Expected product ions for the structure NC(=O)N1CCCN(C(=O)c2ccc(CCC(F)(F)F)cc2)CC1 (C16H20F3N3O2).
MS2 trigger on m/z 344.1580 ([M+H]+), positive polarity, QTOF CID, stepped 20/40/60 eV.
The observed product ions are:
peakList <- data.frame(mz = c(109.045, 173.058, 201.053, 301.152, 327.132, 344.159),
  intensity = c(484, 70, 999, 185, 193, 127))
